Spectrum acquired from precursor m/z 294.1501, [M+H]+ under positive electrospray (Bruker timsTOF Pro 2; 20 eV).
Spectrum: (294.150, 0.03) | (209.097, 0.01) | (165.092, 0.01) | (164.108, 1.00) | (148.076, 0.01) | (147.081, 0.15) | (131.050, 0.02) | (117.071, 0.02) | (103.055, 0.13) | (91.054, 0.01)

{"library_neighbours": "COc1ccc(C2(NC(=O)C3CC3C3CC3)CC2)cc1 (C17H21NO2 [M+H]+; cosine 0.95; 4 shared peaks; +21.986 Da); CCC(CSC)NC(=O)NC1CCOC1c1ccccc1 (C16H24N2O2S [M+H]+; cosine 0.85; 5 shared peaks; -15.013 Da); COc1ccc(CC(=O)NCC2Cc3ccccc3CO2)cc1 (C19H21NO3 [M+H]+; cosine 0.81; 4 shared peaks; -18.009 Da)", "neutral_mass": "293.1416", "candidate_formulas": "C11H21ClFN5O (+3.3 ppm), C19H19NO2 (+4.2 ppm), C14H19F4NO (+8.7 ppm); 19 CHNOPSFCl formulas within 10 ppm", "formula": "C19H19NO2", "fragments": "164.108 C10H14NO+, 147.081 C10H11O+, 103.055 C8H7+", "name": "N-[1-(4-methoxyphenyl)cyclopropyl]bicyclo[4.2.0]octa-1,3,5-triene-7-carboxamide", "smiles": "COc1ccc(C2(NC(=O)C3Cc4ccccc43)CC2)cc1"}
